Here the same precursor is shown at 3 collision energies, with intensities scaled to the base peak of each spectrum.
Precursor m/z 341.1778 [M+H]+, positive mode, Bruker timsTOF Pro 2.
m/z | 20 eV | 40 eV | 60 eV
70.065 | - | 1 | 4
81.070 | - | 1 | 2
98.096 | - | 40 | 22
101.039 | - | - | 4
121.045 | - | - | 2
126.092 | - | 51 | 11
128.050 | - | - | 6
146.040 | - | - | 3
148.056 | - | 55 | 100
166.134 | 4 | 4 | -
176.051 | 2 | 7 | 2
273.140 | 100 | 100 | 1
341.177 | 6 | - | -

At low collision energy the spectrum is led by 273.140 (C16H18FN2O+); at high energy, 148.056 (C9H7FN+) takes over.
{"formula": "C19H21FN4O", "smiles": "O=C(Cc1c[nH]c2cc(F)ccc12)N1CCCCC1Cn1cccn1"}
